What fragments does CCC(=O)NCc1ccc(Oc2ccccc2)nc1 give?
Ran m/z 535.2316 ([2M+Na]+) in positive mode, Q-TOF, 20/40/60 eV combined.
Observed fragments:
222.090 3
279.110 100 C15H16N2NaO2+
CCS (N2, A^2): 217.5
